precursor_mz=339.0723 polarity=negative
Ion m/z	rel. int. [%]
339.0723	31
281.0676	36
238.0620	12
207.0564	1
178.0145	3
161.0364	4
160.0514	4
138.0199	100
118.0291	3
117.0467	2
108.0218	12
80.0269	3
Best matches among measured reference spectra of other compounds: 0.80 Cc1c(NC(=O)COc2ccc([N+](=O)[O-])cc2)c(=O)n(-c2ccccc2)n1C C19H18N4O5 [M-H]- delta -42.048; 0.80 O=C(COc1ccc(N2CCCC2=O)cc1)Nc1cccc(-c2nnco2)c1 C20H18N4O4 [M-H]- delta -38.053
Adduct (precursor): [M-H]-
What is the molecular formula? C16H12N4O5
Key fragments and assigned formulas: 161.0364 C8H5N2O2-; 160.0514 C8H6N3O-; 138.0199 C6H4NO3-; 118.0291 C7H4NO-
Any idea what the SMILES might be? c1ccc(-c2nnco2)cc1NC(=O)COc1cccc([N+](=O)[O-])c1
MS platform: Bruker timsTOF Pro 2
Collision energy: stepped 20/40/60 eV
CCS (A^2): 191.6
